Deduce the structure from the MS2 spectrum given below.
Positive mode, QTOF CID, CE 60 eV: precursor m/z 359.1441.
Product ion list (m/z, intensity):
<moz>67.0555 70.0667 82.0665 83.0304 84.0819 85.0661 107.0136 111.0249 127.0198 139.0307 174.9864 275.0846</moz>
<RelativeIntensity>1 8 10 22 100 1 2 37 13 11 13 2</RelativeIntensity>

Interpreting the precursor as [M+H]+ gives M = 359.1441 - 1.0073, i.e. 358.1368 Da.
formula_candidates=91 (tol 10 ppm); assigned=C16H23FN2O4S; error=+1.6 ppm; rdbe=6
Assigned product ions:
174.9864 C6H4FO3S+, loss of C10H20N2O
111.0249 C6H4FO+, loss of C10H20N2O3S
84.0819 C5H10N+, loss of C11H14FNO4S
83.0304 C5H4F+, loss of C11H20N2O4S
82.0665 C5H8N+, loss of C11H16FNO4S
70.0667 C4H8N+, loss of C12H16FNO4S; pyrrolinium (proline/pyrrolidine immonium)
Structural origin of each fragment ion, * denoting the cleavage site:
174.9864 *Oc1ccc(S(*)(=O)=O)cc1F
111.0249 *Oc1ccc(*)cc1F
84.0819 *CC1CCCN1
82.0665 *CC1CCCN1
Verdict: O=S(=O)(NCC1CCCN1)c1ccc(OC2CCOCC2)c(F)c1 (formula C16H23FN2O4S).
